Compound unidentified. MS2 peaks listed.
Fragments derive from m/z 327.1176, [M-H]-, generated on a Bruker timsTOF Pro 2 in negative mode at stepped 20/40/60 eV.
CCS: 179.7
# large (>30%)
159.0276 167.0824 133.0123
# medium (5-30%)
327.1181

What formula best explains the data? C18H20N2O2S
Predicted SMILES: c1ccccc1-c1ccsc1C(=O)NCC1(C(N)=O)CCCC1
